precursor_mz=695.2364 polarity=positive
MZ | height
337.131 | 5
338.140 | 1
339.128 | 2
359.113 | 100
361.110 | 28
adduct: [2M+Na]+
formula: C17H21ClN2O3
precursor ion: C34H42Cl2N4NaO6+
instrument: Bruker timsTOF Pro 2
collision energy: 40 eV
ccs: 240.6
